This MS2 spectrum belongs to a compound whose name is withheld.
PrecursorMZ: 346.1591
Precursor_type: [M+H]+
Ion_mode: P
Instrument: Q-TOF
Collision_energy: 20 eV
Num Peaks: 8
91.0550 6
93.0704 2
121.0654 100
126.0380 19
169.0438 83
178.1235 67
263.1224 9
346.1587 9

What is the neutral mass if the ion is [M+H]+? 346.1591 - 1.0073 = 345.1518 Da.
For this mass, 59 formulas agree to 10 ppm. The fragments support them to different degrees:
C11H23N9S2 +0.1 ppm, 100%
C18H23N3O2S +2.1 ppm, 100%
C10H19N9O5 +2.6 ppm, 100%
C13H24ClN7S +4.6 ppm, 100%
Fragment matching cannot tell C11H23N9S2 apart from C18H23N3O2S; the correct formula is C18H23N3O2S (+2.1 ppm, RDBE 9).
What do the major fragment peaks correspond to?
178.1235 C11H16NO+, loss of C7H8N2OS
169.0438 C7H9N2OS+, loss of C11H15NO
126.0380 C6H8NS+, loss of C12H16N2O2
121.0654 C8H9O+, loss of C10H15N3OS
91.0550 C7H7+, loss of C11H17N3O2S; benzyl/tropylium
Fragments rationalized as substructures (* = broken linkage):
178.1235 *N(Cc1ccccc1OC)C1CC1
169.0438 *C(=O)NCc1nc(C)c(C)s1
126.0380 *Cc1nc(C)c(C)s1
121.0654 *Cc1ccccc1OC
Here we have 1-cyclopropyl-3-[(4,5-dimethyl-1,3-thiazol-2-yl)methyl]-1-[(2-methoxyphenyl)methyl]urea, C18H23N3O2S, whose SMILES is s1c(CNC(=O)N(Cc2ccccc2OC)C2CC2)nc(C)c1C.
